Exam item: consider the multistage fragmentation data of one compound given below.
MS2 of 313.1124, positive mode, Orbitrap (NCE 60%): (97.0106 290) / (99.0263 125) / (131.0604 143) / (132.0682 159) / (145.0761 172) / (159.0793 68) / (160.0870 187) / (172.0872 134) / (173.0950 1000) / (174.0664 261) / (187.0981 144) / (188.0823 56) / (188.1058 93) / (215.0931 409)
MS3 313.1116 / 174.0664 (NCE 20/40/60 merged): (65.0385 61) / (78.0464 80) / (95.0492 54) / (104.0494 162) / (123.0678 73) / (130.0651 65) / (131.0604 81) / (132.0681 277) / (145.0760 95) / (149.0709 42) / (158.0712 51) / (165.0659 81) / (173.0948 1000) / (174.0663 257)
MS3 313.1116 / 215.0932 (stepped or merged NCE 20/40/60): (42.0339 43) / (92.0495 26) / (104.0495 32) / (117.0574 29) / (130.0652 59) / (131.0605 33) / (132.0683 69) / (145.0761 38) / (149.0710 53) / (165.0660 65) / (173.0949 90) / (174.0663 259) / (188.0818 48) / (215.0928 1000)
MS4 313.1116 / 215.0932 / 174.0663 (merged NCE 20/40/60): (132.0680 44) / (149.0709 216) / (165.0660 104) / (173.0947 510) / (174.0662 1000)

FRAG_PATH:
C16H17N4OS+, minus C5H6S gives C11H11N4O+, minus C2H3N gives C9H8N3O+
Q: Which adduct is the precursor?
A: [M+H]+
Q: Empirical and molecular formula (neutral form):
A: C16H16N4OS
Q: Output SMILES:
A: Cn1cc(-c2cc(CNC(=O)Cc3cccs3)ccn2)cn1
